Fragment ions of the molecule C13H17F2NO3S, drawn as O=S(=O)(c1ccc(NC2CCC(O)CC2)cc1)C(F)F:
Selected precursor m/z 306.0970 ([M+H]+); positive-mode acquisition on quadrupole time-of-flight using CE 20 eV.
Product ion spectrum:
strong (>30%): 81.0698 208.0238
medium (5-30%): 79.0552 158.0255
weak (<5%): 79.0529 99.0793 140.0148 140.0195 144.0760 208.0601 209.0212 288.0828
